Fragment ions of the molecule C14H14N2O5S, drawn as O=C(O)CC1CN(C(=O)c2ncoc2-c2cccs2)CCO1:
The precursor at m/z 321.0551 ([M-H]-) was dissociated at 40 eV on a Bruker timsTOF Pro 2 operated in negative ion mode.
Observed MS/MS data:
150.001 = 100 "C7H4NOS-" / 122.007 = 44 "C6H4NS-" / 121.000 = 5 "C6H3NS-" / 193.992 = 4 / 190.032 = 2 / 86.024 = 2 "C3H4NO2-"
CCS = 179.1
